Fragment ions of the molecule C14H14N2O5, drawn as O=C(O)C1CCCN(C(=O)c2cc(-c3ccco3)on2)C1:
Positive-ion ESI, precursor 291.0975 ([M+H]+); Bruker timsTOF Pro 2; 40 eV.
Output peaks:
65.038 4 C5H5+
67.054 20 C5H7+
78.034 6 C5H4N+
80.050 3 C5H6N+
81.034 6 C5H5O+
82.029 7 C4H4NO+
82.065 21 C5H8N+
84.081 18 C5H10N+
92.050 5 C6H6N+
93.034 6 C6H5O+
94.065 33 C6H8N+
95.013 60 C5H3O2+
106.029 26 C6H4NO+
108.045 4 C6H6NO+
110.060 14 C6H8NO+
118.029 10 C7H4NO+
128.071 6 C6H10NO2+
134.023 4 C7H4NO2+
148.041 5 C8H6NO2+
162.019 100 C8H4NO3+
Ion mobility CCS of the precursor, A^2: 162.8
